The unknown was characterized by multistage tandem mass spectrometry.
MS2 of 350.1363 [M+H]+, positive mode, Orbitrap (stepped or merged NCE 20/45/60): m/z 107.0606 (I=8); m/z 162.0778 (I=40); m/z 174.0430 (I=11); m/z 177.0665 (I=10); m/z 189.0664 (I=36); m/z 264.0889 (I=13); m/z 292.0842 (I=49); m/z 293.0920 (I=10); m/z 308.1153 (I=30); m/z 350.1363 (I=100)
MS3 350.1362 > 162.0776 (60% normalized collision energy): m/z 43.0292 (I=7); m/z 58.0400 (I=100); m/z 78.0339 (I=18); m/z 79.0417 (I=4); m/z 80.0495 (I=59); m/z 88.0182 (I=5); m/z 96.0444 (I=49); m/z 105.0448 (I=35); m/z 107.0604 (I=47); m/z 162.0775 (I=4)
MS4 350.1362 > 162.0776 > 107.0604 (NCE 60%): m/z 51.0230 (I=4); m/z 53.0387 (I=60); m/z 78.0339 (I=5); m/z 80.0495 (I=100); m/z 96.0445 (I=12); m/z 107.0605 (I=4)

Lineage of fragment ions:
C17H16N7O2+ -(C10H8N2O2)-> C7H8N5+ -(CHN3)-> C6H7N2+
{"formula": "C17H15N7O2", "smiles": "COc1cc2ncnc(-n3nc(-c4ccccn4)nc3N)c2cc1OC"}
